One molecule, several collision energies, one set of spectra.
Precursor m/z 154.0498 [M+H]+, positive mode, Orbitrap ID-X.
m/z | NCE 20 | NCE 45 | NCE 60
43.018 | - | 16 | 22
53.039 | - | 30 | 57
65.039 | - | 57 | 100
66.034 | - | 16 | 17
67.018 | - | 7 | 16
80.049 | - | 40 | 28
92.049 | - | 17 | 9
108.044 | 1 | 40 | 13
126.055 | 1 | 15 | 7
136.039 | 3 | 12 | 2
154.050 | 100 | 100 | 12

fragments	136.039 C7H6NO2+, 126.055 C6H8NO2+, 108.044 C6H6NO+, 92.049 C6H6N+, 80.049 C5H6N+, 66.034 C4H4N+
formula	C7H7NO3
smiles	Cc1cc(=O)[nH]cc1C(=O)O
name	4-methyl-6-oxo-1,6-dihydropyridine-3-carboxylic acid
